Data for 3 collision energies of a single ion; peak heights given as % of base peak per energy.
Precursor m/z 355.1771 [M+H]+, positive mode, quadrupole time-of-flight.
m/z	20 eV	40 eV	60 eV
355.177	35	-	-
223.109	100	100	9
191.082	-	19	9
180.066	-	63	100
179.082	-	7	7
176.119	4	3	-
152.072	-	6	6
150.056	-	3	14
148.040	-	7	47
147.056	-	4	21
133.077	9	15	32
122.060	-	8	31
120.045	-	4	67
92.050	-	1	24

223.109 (C11H15N2O3+) rules the low-energy spectrum, and 180.066 (C9H10NO3+) rules the high-energy one.
Formula	C19H22N4O3
Smiles	COC(=O)c1c(C)[nH]c(C(=O)NCCn2c(C)nc3ccccc32)c1C
